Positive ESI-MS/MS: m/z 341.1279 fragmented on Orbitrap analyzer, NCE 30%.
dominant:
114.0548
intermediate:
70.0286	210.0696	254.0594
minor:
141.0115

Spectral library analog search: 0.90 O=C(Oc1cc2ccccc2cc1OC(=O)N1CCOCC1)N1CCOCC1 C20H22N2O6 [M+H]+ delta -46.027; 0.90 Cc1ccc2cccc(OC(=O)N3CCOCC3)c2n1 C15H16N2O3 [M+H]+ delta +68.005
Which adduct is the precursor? [M+H]+
What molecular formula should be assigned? C14H20N4O4S
Parent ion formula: C14H21N4O4S+
Write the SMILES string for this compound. N(C(=O)N1CCOCC1)(C(=O)N1CCOCC1)c1ncc(C)s1
